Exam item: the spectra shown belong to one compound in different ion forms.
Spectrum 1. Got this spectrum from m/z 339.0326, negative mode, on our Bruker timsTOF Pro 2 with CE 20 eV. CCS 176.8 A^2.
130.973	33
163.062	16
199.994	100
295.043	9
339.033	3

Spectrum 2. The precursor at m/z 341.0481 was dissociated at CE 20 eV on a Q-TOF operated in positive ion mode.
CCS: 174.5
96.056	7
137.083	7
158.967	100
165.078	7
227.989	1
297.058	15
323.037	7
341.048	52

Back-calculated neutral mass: 340.0399 from 339.0326 as [M-H]-; 340.0408 from 341.0481 as [M+H]+.
MolecularFormula: C13H13ClN4O3S. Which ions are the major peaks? from the [M+H]+ precursor, 323.037 C13H12ClN4O2S+, 297.058 C12H14ClN4OS+, 158.967 C6H4ClOS+, 137.083 C6H9N4+, 96.056 C4H6N3+. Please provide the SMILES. Cc1nnc2n1CC(C(=O)O)N(C(=O)c1scc(C)c1Cl)C2.
